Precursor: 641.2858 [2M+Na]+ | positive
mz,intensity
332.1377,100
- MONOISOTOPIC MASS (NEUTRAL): 309.1477
- Molecular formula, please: C18H19N3O2
- Index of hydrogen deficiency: 11
- Which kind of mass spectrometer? Bruker timsTOF Pro 2
- Which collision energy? 20 eV
- Collision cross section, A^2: 266.9
